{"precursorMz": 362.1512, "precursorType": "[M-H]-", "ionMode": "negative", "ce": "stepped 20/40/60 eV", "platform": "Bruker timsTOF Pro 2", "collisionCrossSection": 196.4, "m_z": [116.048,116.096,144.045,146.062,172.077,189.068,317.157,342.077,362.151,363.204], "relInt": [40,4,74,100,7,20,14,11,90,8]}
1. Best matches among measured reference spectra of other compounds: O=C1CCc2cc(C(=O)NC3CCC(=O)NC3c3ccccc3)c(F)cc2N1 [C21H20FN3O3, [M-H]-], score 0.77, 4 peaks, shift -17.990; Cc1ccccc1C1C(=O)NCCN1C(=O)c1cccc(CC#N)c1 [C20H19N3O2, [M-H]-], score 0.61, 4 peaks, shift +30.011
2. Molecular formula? C21H21N3O3
3. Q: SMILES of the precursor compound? CC(NC(=O)C1CC(=O)Nc2ccccc21)c1ccc2c(c1)CCC(=O)N2
